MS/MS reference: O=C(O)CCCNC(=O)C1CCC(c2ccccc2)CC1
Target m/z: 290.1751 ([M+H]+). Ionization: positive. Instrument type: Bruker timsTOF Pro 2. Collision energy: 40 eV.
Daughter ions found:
79.0546 (20)
81.0702 (88)
86.0604 (92)
87.0444 (35)
91.0546 (1000)
117.0705 (83)
159.1182 (22)
